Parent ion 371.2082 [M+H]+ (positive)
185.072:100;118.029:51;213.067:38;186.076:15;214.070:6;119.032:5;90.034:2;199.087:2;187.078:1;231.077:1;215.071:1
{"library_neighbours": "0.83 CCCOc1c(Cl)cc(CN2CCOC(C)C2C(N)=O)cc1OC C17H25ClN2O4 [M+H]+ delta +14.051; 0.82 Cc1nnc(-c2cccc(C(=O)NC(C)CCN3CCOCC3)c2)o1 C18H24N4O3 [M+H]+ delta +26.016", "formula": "C20H26N4O3", "fragments": "213.067 C12H9N2O2+; 185.072 C11H9N2O+", "smiles": "CCN(CC(=O)NC(C)(C)C)C(=O)c1ccc2c(=O)n3c(nc2c1)CCC3", "instrument": "Bruker timsTOF Pro 2", "collision_energy": "60 eV", "ccs": "199.8"}
